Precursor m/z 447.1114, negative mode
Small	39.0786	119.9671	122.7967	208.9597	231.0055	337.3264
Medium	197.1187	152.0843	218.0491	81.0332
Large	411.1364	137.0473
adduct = [M-H]-
neutral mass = 448.1181
candidate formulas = C20H22Cl2N6O2 (+1.2 ppm), C19H26Cl2N2O6 (+4.2 ppm), C22H31Cl2FS2 (-9.3 ppm), C18H17FN6O7 (+9.8 ppm); 320 CHNOPSFCl formulas within 10 ppm
formula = C20H22Cl2N6O2
precursor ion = C20H21Cl2N6O2-
neutral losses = ClH (hydrogen chloride) to 411.1364
groups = amide; benzene ring; pyrazole; aryl chloride
smiles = CC(c1cc(Cl)ccc1Cl)n1nccc1NC(=O)Cn1nc2n(c1=O)CCCCC2
instrument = Bruker timsTOF Pro 2
collision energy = 40 eV
ccs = 207.2
